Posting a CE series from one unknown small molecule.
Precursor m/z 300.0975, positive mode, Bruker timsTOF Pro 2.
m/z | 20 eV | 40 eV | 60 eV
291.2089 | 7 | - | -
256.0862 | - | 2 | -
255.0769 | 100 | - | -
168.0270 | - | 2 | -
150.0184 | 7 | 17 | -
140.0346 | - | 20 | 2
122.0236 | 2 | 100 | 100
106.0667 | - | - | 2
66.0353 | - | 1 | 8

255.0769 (C14H11N2O3+) is most intense at low collision energy but is overtaken by 122.0236 (C6H4NO2+) at high collision energy.
Question: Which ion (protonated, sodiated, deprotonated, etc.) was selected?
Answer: [M+H]+
Question: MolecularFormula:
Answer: C15H13N3O4
Question: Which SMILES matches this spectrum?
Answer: NC(=O)C(NC(=O)c1ccnc(C(=O)O)c1)c1ccccc1
